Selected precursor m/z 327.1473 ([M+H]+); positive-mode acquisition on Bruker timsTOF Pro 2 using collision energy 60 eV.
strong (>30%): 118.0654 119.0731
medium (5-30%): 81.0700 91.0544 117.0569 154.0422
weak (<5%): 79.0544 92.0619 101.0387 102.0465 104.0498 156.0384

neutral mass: 326.1397
formula: C16H23ClN2O3
precursor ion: C16H24ClN2O3+
smiles: N(CC(OC)c1ccc(Cl)cc1)C(=O)NC1CCC(O)CC1
